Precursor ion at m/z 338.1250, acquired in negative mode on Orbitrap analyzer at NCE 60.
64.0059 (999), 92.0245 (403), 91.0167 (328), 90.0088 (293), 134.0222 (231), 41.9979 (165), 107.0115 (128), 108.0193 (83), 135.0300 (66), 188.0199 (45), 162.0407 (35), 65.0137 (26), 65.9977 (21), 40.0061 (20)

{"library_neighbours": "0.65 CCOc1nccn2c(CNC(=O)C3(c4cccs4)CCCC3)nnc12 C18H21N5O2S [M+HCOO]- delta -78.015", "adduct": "[M-H]-", "neutral_mass": "339.1331", "formula": "C17H17N5O3", "precursor_ion": "C17H16N5O3-", "groups": "amide; ketone; benzene ring", "smiles": "c1cc(C(C)=O)ccc1C(=O)NCc1nnc2c(OCC)nccn12"}
